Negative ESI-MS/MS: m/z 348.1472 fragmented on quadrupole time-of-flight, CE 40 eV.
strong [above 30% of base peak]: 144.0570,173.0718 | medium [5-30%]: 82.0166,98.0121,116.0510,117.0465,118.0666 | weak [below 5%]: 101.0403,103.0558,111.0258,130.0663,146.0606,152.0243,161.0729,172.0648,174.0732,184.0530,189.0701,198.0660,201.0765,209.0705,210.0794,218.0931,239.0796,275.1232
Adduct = [M-H]-
Formula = C19H19N5O2
Smiles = NC(=O)C(Cc1ccccc1)NC(=O)Cn1cc(-c2ccccc2)nn1
Name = 3-phenyl-2-[2-(4-phenyl-1H-1,2,3-triazol-1-yl)acetamido]propanamide
